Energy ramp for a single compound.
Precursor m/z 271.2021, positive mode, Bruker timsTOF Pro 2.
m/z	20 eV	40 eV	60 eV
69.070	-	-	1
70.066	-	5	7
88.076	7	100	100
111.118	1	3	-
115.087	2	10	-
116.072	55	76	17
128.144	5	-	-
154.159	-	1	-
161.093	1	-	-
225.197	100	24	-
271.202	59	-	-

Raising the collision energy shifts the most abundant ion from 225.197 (C13H25N2O+) to 88.076 (C4H10NO+).
adduct: [M+H]+
fragments: 225.197 C13H25N2O+; 116.072 C5H10NO2+; 88.076 C4H10NO+
formula: C14H26N2O3
smiles: CC1CCCC(NC(=O)CN(C)C(C)C(=O)O)C1C
